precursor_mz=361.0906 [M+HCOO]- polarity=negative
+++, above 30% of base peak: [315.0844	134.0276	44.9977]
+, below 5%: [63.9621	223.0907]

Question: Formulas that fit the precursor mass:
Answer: C21H16OS (+0.7 ppm), C13H20N2O3S2 (+2.7 ppm), C16H11F3N4 (-3.7 ppm); 33 CHNOPSFCl formulas within 5 ppm
Question: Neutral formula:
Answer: C13H20N2O3S2
Question: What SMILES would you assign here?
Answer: Cc1ccc(CC(C)NC(=O)N2CCS(=O)(=O)CC2)s1
Question: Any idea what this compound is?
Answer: N-[1-(5-methylthiophen-2-yl)propan-2-yl]-1,1-dioxo-1lambda6-thiomorpholine-4-carboxamide
Question: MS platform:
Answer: Orbitrap ID-X
Question: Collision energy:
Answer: 15% (normalized)
